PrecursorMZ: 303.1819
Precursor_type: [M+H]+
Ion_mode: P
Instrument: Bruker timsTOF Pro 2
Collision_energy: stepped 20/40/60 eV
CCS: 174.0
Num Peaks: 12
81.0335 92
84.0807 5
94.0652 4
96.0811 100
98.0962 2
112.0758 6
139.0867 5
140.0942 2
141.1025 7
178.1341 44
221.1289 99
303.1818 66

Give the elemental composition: C16H22N4O2. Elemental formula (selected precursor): C16H23N4O2+. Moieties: amide, tertiary amine, pyrrolidine, furan, pyrazole. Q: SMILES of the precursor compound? Cc1cnn(CC2CCCN2CC(=O)NCc2ccco2)c1.
